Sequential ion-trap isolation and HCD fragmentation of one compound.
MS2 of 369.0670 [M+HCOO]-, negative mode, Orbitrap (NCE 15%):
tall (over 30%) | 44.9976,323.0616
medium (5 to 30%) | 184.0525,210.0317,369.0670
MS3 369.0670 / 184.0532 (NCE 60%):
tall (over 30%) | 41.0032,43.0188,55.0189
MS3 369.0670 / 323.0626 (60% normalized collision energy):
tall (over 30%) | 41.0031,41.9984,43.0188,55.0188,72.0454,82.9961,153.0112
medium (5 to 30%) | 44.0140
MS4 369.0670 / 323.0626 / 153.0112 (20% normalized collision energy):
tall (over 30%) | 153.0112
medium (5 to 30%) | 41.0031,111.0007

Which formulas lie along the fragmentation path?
C16H18ClN2O4S-, minus C7H7NO3S gives C9H11ClNO-
C16H18ClN2O4S-, minus CH2O2 gives C15H16ClN2O2S-, minus C7H10N2OS gives C8H6ClO-
Which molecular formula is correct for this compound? C15H17ClN2O2S. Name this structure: 1-(3-(3-chlorophenyl)-3-hydroxypropyl)-3-(thiophen-2-ylmethyl)urea. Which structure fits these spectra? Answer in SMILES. O=C(NCCC(O)c1cccc(Cl)c1)NCc1cccs1.
